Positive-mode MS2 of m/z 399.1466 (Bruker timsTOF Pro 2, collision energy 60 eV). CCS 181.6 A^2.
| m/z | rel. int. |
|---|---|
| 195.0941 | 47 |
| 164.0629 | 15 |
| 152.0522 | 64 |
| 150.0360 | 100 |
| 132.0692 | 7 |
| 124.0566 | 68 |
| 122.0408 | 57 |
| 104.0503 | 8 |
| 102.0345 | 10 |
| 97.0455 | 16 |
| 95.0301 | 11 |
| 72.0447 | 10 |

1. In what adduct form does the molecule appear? [M+H]+
2. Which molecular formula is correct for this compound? C20H19FN4O4
3. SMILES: CN(C)C(=O)c1cc(NCc2noc(C3COc4ccccc4O3)n2)ccc1F
